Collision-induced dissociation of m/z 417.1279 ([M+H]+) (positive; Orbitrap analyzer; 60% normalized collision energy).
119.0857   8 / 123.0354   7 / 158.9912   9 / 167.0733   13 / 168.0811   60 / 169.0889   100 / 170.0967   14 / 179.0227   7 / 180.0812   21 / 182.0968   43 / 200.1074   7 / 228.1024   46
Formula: C21H21FN2O4S. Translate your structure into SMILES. CN(C1CCc2c(c3ccccc3n2CC(=O)O)C1)S(=O)(=O)c1ccc(F)cc1.
